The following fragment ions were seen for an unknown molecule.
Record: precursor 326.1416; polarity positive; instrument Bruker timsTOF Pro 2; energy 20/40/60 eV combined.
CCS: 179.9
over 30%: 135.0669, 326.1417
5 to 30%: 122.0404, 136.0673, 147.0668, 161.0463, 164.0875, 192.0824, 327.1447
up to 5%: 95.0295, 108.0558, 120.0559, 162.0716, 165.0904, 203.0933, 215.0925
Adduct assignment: [M+H]+. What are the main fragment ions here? 215.0925 C11H11N4O+; 192.0824 C11H11FNO+; 164.0875 C10H11FN+; 161.0463 C7H5N4O+; 147.0668 C7H7N4+; 135.0669 C6H7N4+; 122.0404 C7H5FN+. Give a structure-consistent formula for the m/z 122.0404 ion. C7H5FN+. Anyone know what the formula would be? C17H16FN5O. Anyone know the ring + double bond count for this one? 12. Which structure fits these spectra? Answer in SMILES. O=C(Nc1nc2cnccc2[nH]1)C1CCN(c2ccccc2F)C1. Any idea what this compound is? 1-(2-fluorophenyl)-N-{1H-imidazo[4,5-c]pyridin-2-yl}pyrrolidine-3-carboxamide.
